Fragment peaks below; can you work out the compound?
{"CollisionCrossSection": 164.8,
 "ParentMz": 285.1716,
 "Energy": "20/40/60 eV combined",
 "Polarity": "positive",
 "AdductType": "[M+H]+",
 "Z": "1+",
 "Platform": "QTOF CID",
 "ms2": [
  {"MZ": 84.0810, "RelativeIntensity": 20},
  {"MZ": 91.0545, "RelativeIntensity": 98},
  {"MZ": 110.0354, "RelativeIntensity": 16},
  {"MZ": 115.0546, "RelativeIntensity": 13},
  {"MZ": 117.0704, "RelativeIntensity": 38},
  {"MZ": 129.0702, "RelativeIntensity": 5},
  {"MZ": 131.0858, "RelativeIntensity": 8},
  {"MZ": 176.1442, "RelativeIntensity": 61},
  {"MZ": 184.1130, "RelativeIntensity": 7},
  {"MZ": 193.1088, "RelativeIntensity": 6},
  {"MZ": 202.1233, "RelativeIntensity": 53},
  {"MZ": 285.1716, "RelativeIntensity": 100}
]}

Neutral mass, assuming [M+H]+: 285.1716 - 1.0073 = 284.1643 Da.
At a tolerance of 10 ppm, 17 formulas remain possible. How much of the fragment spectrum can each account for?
C13H21FN4O2 -1.9 ppm, 76%
C16H20N4O +2.2 ppm, 100%
C9H17FN10 +7.6 ppm, 77%
Since C16H20N4O explains more fragment intensity than any rival, it was chosen (+2.2 ppm, RDBE 9).
Subformula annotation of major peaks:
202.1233 C13H16NO+, loss of C3H5N3
184.1130 C13H14N+, loss of C3H7N3O
176.1442 C12H18N+, loss of C4H3N3O
131.0858 C10H11+, loss of C6H10N4O
117.0704 C9H9+, loss of C7H12N4O
115.0546 C9H7+, loss of C7H14N4O
110.0354 C4H4N3O+, loss of C12H17N
91.0545 C7H7+, loss of C9H14N4O; benzyl/tropylium
84.0810 C5H10N+, loss of C11H11N3O; tetrahydropyridinium (piperidine type)
Fragment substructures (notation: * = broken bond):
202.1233 *C(=O)N1CCCCC1Cc1ccccc1
176.1442 *N1CCCCC1Cc1ccccc1
131.0858 *CCC(*)Cc1ccccc1
117.0704 *CC(*)Cc1ccccc1
Spectrum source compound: O=C(Nc1cn[nH]c1)N1CCCCC1Cc1ccccc1, C16H20N4O.
